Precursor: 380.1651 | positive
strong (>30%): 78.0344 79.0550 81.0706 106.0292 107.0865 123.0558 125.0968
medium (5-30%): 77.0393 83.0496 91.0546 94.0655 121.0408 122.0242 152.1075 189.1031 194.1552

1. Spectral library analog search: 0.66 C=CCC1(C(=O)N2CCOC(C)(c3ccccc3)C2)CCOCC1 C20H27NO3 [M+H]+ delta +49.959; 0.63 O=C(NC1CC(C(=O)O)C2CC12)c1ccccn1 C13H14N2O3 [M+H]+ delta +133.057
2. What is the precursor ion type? [M+H]+
3. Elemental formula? C18H25N3O4S
4. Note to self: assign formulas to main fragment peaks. 125.0968 C8H13O+; 107.0865 C8H11+; 106.0292 C6H4NO+; 83.0496 C5H7O+; 81.0706 C6H9+; 79.0550 C6H7+; 78.0344 C5H4N+; 77.0393 C6H5+
5. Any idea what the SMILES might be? NS(=O)(=O)c1ccc(C(=O)N2CC(C)(C)OC3(CC4CCC3C4)C2)cn1
6. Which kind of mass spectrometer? Bruker timsTOF Pro 2
7. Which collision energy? 60 eV
8. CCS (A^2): 196.6
